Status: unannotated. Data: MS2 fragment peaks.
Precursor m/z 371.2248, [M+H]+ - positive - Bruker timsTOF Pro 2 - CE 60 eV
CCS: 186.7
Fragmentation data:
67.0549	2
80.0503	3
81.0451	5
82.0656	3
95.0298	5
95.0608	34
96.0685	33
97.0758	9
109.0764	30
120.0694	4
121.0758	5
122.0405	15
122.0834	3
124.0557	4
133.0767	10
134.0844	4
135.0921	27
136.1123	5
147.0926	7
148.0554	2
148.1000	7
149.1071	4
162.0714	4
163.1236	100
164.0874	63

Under [M+H]+, neutral M equals 371.2248 - 1.0073 = 370.2175 Da.
Got 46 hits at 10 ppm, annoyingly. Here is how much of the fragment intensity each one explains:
C18H28F2N4O2 -1.4 ppm, 100%
C21H27FN4O +1.7 ppm, 100%
C19H32FN2O2P -2.8 ppm, 100%
C14H24F2N10 +5.9 ppm, 100%
C18H31FN4OS -7.4 ppm, 100%
The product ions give C21H27FN4O and C14H24F2N10 the same support; formula: C21H27FN4O (+1.7 ppm, RDBE 10).
Assign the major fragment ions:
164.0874 C10H11FN+, loss of C11H17N3O
135.0921 C8H11N2+, loss of C13H17FN2O
109.0764 C6H9N2+, loss of C15H19FN2O
96.0685 C5H8N2+, loss of C16H20FN2O
95.0608 C5H7N2+, loss of C16H21FN2O
These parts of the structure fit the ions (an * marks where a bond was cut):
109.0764 *C(*)Cc1nccn1C
96.0685 *Cc1nccn1C
95.0608 *Cc1nccn1C
Answer: C21H27FN4O, Cn1ccnc1CC1CCN(C2CCCN(c3cccc(F)c3)C2=O)CC1
